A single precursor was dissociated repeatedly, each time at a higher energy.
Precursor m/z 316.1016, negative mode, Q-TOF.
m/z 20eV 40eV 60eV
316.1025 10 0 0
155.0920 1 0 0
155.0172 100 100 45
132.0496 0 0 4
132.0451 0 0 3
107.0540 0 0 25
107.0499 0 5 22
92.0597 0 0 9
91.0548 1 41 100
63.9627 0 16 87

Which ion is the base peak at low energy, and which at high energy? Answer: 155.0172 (C7H7O2S-) and 91.0548 (C7H7-), respectively.
adduct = [M-H]-
formula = C17H19NO3S
smiles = Cc1ccc(S(=O)(=O)CCC(=O)Nc2ccccc2C)cc1
name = 3-(4-methylbenzenesulfonyl)-N-(2-methylphenyl)propanamide
